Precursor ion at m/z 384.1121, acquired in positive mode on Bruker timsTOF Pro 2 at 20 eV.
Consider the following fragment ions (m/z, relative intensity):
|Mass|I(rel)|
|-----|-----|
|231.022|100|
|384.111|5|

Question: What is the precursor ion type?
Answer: [M+H]+
Question: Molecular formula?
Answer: C20H18ClN3O3
Question: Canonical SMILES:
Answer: O=C(c1ccc(Oc2cccc(Cl)c2)cc1)N1CCCCC1c1ncon1
